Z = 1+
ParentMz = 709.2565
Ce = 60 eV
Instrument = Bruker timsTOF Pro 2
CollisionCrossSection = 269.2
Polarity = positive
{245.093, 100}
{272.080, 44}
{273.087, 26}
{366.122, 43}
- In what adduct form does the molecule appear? [2M+Na]+
- Best-fit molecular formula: C21H17N3O2
- Degree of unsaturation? 15
- Structure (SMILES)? O=C(Nc1ccccc1COc1ccccc1)c1cn2ccccc2n1
